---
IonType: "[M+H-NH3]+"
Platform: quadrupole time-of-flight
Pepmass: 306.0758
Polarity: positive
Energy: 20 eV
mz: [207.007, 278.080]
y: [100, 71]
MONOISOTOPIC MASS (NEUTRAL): 322.0941
Molecular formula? C13H14F4N2O3
Best-matching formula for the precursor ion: C13H12F4NO3+
Characteristic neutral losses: CO (carbon monoxide) to 278.080
Predicted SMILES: CC(C)C(NC(=O)c1c(F)cc(OC(F)F)cc1F)C(N)=O
